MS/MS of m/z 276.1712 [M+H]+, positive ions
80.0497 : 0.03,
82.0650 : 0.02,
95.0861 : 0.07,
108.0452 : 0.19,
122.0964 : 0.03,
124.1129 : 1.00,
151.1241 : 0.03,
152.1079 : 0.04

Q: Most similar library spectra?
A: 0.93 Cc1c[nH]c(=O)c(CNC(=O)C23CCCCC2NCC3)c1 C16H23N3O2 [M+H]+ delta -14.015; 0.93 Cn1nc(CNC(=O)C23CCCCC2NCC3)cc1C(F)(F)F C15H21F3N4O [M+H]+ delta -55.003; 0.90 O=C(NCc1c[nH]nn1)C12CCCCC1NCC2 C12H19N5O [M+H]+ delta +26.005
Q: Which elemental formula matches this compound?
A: C15H21N3O2
Q: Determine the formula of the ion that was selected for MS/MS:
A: C15H22N3O2+
Q: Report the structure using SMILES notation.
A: O=C(NCc1ccc[nH]c1=O)C12CCCCC1NCC2
Q: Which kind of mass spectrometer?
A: Bruker timsTOF Pro 2
Q: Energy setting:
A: 40 eV
Q: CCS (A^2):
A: 165.3
